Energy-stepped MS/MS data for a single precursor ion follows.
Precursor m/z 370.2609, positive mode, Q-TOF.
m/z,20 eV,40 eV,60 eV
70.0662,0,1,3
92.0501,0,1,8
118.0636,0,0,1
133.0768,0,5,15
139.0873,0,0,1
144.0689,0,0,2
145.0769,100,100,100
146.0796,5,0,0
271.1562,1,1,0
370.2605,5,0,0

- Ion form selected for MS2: [M+H]+
- Elemental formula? C21H31N5O
- Give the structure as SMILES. c1(C)ccn2c(CN3CCC(NC(=O)NC4CCCCC4)CC3)cnc2c1
